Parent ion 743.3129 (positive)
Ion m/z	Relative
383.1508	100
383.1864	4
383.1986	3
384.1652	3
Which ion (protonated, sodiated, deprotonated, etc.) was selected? [2M+Na]+. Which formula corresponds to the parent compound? C18H24N4O2S. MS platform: Bruker timsTOF Pro 2. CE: 60 eV. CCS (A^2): 278.4.
